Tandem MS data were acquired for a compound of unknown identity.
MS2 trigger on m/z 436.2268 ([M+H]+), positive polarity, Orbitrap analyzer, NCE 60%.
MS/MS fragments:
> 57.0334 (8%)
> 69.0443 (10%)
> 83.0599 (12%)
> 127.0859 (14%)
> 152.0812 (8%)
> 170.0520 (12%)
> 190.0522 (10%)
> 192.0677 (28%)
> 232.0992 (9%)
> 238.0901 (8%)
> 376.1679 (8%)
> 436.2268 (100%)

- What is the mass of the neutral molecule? 435.2194
- Formula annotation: C20H27F2N7O2
- Resolved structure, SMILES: CC1COCCN1c1nc(-c2cnc(N)cc2C(F)F)nc(N2C(C)COCC2C)n1
